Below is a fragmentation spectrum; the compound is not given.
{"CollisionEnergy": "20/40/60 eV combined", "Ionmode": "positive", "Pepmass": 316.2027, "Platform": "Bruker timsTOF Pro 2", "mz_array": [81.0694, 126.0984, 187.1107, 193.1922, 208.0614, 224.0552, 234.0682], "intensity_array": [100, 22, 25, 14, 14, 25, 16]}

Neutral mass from [M+H]+: 316.2027 - 1.0073 = 315.1954 Da.
18 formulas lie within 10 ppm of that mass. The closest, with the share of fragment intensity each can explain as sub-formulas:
C11H25N9S +0.2 ppm, 58%
C15H26FN3O3 -1.3 ppm, 64%
C18H25N3O2 +2.4 ppm, 64%
C13H26ClN7 +5.1 ppm, 58%
Tied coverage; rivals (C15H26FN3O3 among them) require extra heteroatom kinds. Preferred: C18H25N3O2, +2.4 ppm, RDBE 8.
Explained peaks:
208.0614 C13H8N2O+, loss of C5H18NO
187.1107 C13H15O+, loss of C5H11N3O
81.0694 C6H9+, loss of C12H17N3O2
Cleaved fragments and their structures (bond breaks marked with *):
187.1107 *C(c1oc2ccccc2c1C)C(C)C
The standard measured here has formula C18H25N3O2 and structure Cc1c(C(NCCN2CCNC2=O)C(C)C)oc2ccccc12.
